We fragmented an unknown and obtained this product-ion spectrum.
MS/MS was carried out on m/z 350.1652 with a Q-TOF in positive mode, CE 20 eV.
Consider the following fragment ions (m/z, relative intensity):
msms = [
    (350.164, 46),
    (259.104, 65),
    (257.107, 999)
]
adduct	[M+H]+
formula	C16H23N5O2S
smiles	CCn1cc(S(=O)(=O)N2CCN(CCc3ccncc3)CC2)cn1
